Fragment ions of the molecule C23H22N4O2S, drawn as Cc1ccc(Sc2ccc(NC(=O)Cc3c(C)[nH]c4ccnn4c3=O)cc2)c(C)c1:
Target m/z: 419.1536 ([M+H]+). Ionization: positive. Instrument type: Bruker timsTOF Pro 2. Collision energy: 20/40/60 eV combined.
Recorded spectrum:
Ion m/z | 77.039 | 79.054 | 106.066 | 134.061 | 162.067 | 190.062
Int. | 3 | 3 | 4 | 11 | 100 | 49
ann | C6H5+ | C6H7+ | C7H8N+ | C8H8NO+ | C8H8N3O+ | C9H8N3O2+
